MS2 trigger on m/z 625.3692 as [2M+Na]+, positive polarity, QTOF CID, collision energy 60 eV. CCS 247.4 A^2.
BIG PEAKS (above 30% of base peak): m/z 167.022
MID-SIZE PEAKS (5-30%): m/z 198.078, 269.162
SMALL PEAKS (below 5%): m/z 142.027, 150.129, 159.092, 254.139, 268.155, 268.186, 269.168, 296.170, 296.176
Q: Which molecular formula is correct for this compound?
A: C16H23N5O
Q: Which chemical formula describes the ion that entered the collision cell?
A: C32H46N10NaO2+
Q: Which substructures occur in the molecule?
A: amide; benzene ring
Q: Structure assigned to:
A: N-ethyl-N-(2-ethylbutyl)-2-(1H-1,2,3,4-tetrazol-1-yl)benzamide
Q: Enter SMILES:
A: CCC(CC)CN(CC)C(=O)c1ccccc1-n1cnnn1
